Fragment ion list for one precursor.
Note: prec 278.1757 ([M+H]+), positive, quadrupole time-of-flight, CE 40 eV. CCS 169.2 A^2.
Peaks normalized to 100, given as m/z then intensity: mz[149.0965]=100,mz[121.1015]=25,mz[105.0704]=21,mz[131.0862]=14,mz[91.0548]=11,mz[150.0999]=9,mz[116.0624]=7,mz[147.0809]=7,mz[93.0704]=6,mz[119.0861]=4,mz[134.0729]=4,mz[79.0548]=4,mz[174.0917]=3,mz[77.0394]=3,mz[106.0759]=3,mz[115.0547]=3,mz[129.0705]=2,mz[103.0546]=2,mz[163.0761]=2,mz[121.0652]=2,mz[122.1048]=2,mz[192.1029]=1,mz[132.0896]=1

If [M+H]+ is correct, the neutral compound is 278.1757 - 1.0073 = 277.1684 Da.
9 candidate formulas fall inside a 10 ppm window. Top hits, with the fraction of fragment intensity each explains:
C16H23NO3 +2.3 ppm, 93%
C14H20FN5 -6.7 ppm, 43%
C9H20FN7O2 +7.8 ppm, 75%
We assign C16H23NO3, which fits the MS/MS peaks best (+2.3 ppm; RDBE = 6).
Assign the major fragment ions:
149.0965 C10H13O+, loss of C6H11NO2
131.0862 C10H11+, loss of C6H13NO3
121.1015 C9H13+, loss of C7H11NO3
105.0704 C8H9+, loss of C8H15NO3
91.0548 C7H7+, loss of C9H17NO3; benzyl/tropylium
Best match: Cc1cc(CCNC(=O)CC2(O)CCC2)cc(C)c1O [C16H23NO3]
